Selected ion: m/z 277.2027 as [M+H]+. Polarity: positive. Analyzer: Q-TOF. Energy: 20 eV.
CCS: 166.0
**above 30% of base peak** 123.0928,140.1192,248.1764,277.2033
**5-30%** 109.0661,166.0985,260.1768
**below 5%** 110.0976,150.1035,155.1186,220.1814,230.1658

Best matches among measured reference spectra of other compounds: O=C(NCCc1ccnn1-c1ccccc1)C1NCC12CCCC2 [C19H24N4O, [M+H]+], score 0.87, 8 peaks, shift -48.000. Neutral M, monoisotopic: 276.1950. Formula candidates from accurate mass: C15H24N4O (+1.5 ppm), C13H29N2O2P (-4.5 ppm), C14H28O5 (+6.3 ppm), C8H21FN10 (+7.1 ppm); 7 CHNOPSFCl formulas within 10 ppm. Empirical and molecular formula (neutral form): C15H24N4O. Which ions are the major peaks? 260.1768 C15H22N3O+, 248.1764 C14H22N3O+, 166.0985 C8H12N3O+, 140.1192 C7H14N3+, 123.0928 C7H11N2+. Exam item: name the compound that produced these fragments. N-[2-(1,5-dimethyl-1H-pyrazol-3-yl)ethyl]-2-azaspiro[3.4]octane-1-carboxamide. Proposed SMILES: Cc1cc(CCNC(=O)C2NCC23CCCC3)nn1C.
